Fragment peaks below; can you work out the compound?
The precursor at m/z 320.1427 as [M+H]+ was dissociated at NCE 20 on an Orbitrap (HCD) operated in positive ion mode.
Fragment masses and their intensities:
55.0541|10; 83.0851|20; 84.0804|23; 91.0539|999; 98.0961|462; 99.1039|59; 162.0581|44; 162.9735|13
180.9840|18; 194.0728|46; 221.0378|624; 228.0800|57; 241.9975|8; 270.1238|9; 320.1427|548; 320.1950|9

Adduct [M+H]+ -> M = 320.1427 - 1.0073 = 319.1354 Da
Filtering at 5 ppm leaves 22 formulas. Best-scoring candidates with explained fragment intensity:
C16H21N3O2S -0.1 ppm, 98%
C14H15F2N7 -0.9 ppm, 94%
C16H18F5N -1.6 ppm, 94%
C16H21N3O2S explains the most fragment signal, so it is taken as the formula (-0.1 ppm, 8 rings plus double bonds).
The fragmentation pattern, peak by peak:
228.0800 C9H14N3O2S+, loss of toluene (C7H8)
221.0378 C10H9N2O2S+, loss of C6H13N
99.1039 C6H13N+, loss of C10H9N2O2S
98.0961 C6H12N+, loss of C10H10N2O2S
91.0539 C7H7+, loss of C9H15N3O2S; benzyl/tropylium
Conclusion: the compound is CC1CCCN(S(=O)(=O)c2cnn(Cc3ccccc3)c2)C1, formula C16H21N3O2S.
